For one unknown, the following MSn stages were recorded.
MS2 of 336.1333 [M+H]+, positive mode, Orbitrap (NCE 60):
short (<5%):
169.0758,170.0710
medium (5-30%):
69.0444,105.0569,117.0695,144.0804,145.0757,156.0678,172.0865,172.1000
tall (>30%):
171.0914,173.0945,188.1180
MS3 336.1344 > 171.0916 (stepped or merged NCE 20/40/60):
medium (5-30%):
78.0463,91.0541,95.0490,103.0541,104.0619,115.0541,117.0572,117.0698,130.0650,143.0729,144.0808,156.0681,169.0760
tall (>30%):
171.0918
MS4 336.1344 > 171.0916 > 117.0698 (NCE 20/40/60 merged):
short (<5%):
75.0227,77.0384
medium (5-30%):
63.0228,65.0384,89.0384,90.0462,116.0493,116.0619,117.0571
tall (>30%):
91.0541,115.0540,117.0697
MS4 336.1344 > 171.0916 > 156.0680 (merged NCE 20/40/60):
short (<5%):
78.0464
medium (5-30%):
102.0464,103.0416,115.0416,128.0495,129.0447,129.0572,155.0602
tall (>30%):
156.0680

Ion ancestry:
C19H18N3O3+ -(C8H7NO3)-> C11H11N2+ -(C2H2N2)-> C9H9+
C19H18N3O3+ -(C8H7NO3)-> C11H11N2+ -(CH3)-> C10H8N2+
Formula: C19H17N3O3
Smiles: c1(-n2ccnc2)ccc(C(C)NC(=O)c2ccccc2C(=O)O)cc1
